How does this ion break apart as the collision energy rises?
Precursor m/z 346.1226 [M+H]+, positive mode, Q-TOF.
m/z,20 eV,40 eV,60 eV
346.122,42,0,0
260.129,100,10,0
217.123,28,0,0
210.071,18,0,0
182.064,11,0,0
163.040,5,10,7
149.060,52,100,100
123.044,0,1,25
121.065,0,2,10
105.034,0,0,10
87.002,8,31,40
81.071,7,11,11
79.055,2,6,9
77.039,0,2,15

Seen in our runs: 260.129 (C15H18NO3+) tops the low-energy scan, 149.060 (C9H9O2+) tops the high-energy scan.
1. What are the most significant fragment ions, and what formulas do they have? 260.129 C15H18NO3+, 217.123 C14H17O2+, 210.071 C9H12N3OS+, 149.060 C9H9O2+, 123.044 C7H7O2+, 121.065 C8H9O+, 105.034 C7H5O+, 87.002 C2H3N2S+
2. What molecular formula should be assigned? C17H19N3O3S
3. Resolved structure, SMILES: O1CCOc2ccc(C3(CNC(=O)c4cnns4)CCCC3)cc21
4. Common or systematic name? N-{[1-(2,3-dihydro-1,4-benzodioxin-6-yl)cyclopentyl]methyl}-1,2,3-thiadiazole-5-carboxamide
